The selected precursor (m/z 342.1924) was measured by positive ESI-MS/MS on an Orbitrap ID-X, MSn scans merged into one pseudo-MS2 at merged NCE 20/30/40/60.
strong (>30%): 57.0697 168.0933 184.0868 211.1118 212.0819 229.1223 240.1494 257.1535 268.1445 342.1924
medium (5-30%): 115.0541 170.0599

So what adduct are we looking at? [M+H]+. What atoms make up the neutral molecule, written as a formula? C18H23N5O2. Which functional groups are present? ester, benzene ring. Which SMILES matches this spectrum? CCOC(=O)C1=C(C)Nc2nnnn2C1c1ccc(C(C)(C)C)cc1.
